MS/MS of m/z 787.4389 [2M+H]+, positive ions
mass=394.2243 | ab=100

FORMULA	C22H27N5O2
PRECURSOR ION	C44H55N10O4+
INSTRUMENT	Bruker timsTOF Pro 2
COLLISION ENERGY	20 eV
CCS	283.7
